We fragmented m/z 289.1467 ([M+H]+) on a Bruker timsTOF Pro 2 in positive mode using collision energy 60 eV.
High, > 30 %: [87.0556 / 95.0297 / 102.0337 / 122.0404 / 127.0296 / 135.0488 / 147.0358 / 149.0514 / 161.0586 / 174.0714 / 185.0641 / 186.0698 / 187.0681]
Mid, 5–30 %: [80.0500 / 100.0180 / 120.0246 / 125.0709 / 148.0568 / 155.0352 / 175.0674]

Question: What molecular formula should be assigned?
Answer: C15H17FN4O
Question: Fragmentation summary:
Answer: 185.0641 C12H8FN+, 149.0514 C8H6FN2+, 147.0358 C8H4FN2+
Question: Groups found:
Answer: aniline nitrogen; nitrile; urea; benzene ring; piperidine; aryl fluoride
Question: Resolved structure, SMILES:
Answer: N#Cc1c(F)cccc1N1CCC(N2CCNC2=O)CC1
